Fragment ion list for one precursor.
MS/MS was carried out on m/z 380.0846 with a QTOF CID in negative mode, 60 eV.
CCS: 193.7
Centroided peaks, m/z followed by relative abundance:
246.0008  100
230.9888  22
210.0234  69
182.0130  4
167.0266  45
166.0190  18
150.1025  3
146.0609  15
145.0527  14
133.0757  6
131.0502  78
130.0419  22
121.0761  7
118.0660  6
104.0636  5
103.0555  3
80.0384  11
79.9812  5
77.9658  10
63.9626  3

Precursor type [M-H]-; M(neutral) = 380.0846 + 1.0073 = 381.0919 Da.
Of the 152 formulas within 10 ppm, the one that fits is C17H20ClN3O3S (+1.3 ppm, RDBE 9).
Fragment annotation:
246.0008 C9H9ClNO3S-, loss of C8H10N2
230.9888 C9H8ClO3S-, loss of C8H11N3
210.0234 C9H8NO3S-, loss of C8H11ClN2
167.0266 C9H8ClO-, loss of C8H11N3O2S
131.0502 C9H7O-, loss of C8H12ClN3O2S
121.0761 C7H9N2-, loss of C10H10ClNO3S
118.0660 C8H8N-, loss of C9H11ClN2O3S
80.0384 C4H4N2-, loss of C13H15ClNO3S
77.9658 NO2S-, loss of C17H19ClN2O
Cleavage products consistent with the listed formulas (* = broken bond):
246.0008 *NS(=O)(=O)c1cc(Cl)c2c(c1)CC(C)O2
230.9888 *S(=O)(=O)c1cc(Cl)c2c(c1)CC(C)O2
210.0234 *NS(=O)(=O)c1cc(*)c2c(c1)CC(C)O2
167.0266 *c1cc(Cl)c2c(c1)CC(C)O2
The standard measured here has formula C17H20ClN3O3S and structure CC1Cc2cc(S(=O)(=O)NCC3CCn4ccnc4C3)cc(Cl)c2O1.
Stereochemistry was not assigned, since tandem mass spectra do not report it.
